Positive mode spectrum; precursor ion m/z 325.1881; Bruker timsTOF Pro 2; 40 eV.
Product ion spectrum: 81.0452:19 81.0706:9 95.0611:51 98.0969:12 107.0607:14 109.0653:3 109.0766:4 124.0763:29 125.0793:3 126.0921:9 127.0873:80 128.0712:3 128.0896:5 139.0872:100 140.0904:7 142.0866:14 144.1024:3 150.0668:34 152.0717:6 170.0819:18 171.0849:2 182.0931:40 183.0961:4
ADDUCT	[M+H]+
PRECURSOR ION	C15H25N4O4+
FORMULA	C15H24N4O4
SMILES	COCCn1cc(CNC(=O)N2CCC(C(=O)O)C(C)C2)cn1
